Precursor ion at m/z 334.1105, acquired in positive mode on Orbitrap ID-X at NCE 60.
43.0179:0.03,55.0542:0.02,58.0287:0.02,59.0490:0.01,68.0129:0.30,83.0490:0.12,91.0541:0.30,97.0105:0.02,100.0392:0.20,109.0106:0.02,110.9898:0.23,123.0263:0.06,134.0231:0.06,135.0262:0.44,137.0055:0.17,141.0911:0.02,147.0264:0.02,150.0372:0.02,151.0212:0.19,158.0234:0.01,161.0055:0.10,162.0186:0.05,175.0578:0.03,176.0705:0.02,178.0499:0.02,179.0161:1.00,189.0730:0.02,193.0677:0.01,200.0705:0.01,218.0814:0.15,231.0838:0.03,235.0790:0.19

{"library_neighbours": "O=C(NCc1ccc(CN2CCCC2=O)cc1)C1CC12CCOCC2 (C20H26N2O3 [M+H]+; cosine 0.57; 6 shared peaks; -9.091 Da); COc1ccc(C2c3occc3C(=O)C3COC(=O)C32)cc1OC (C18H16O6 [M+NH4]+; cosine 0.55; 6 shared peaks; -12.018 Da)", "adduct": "[M+H]+", "candidate_formulas": "C17H19NO4S (-0.8 ppm), C12H26Cl2NO3P (+1.5 ppm), C12H19F4NO3S (+3.1 ppm); 35 CHNOPSFCl formulas within 5 ppm", "formula": "C17H19NO4S", "precursor_ion": "C17H20NO4S+", "fragments": "179.0161 C9H7O2S+, 135.0262 C8H7S+, 68.0129 C3H2NO+", "name": "methyl 2-amino-7,7-dimethyl-5-oxo-4-(thiophen-2-yl)-5,6,7,8-tetrahydro-4H-chromene-3-carboxylate", "smiles": "COC(=O)C1=C(N)OC2=C(C(=O)CC(C)(C)C2)C1c1cccs1"}
